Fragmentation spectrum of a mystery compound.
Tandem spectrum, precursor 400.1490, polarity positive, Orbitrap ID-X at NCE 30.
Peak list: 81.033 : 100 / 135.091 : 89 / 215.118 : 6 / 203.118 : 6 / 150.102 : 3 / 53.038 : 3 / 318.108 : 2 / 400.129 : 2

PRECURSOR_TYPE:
[M+H]+
Exact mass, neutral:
399.1417
Best-matching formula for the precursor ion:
C21H23FN3O2S+
MS2 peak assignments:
215.118 C13H15N2O+, 135.091 C8H11N2+, 81.033 C5H5O+
Assign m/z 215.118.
C13H15N2O+
Neutral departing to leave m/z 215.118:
C8H8FNOS
Top-ranked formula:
C21H22FN3O2S
Total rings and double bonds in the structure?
12
Contained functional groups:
amide, thioether, benzene ring, furan, pyrazole, aryl fluoride
Give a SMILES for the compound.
Cn1nc(CN(Cc2ccco2)C(=O)CSc2ccc(F)cc2)c2c1CCC2
